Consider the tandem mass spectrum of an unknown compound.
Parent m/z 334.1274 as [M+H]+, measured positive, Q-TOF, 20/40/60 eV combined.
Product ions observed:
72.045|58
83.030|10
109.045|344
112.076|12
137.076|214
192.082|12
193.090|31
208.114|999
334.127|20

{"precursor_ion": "C18H21FNO2S+", "diagnostic_ions": "109.045 = fluorobenzyl", "formula": "C18H20FNO2S", "groups": "amide; benzene ring; aryl fluoride", "smiles": "CC(C)(C(=O)NCCS(=O)c1ccccc1)c1ccccc1F"}
